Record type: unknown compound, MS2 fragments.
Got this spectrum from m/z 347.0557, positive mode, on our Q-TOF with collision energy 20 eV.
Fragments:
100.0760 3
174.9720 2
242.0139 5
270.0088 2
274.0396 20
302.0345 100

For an [M+H]+ ion, the uncharged species has mass 347.0557 - 1.0073 = 346.0484 Da.
We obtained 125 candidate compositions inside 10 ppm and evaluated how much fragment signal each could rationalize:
C13H10N6O4S 0.0 ppm, 100%
C13H16ClN2O5P -0.3 ppm, 100%
C9H15FN2O9S +0.6 ppm, 100%
C14H16Cl2N2O4 -0.8 ppm, 100%
Tie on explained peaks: C14H16Cl2N2O4 vs C13H10N6O4S. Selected C14H16Cl2N2O4 at -0.8 ppm, RDBE 7.
Assigned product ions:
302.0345 C13H14Cl2NO3+, loss of formamide (or NH3 + CO) (CH3NO)
274.0396 C12H14Cl2NO2+, loss of C2H3NO2
242.0139 C11H10Cl2NO+, loss of C3H7NO3
100.0760 C5H10NO+, loss of C9H7Cl2NO3
These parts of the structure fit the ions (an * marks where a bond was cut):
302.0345 *C1CC(OC)CN1C(=O)COc1ccc(Cl)c(Cl)c1
274.0396 *C1CC(*)N(C(=O)COc2ccc(Cl)c(Cl)c2)C1
100.0760 *C1CC(OC)CN1*
Best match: (2S,4S)-1-[2-(3,4-dichlorophenoxy)acetyl]-4-methoxypyrrolidine-2-carboxamide (C14H16Cl2N2O4), SMILES COC1CC(C(N)=O)N(C(=O)COc2ccc(Cl)c(Cl)c2)C1
